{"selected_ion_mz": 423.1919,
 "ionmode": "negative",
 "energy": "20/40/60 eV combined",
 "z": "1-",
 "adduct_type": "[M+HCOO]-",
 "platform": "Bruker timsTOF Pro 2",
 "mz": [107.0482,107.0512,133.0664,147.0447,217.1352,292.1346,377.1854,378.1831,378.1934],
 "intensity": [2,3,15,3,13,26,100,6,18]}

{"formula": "C23H26N2O3", "smiles": "CC(C)NC(=O)c1cccc2c1CCCN2C(=O)C1COc2ccccc2C1"}
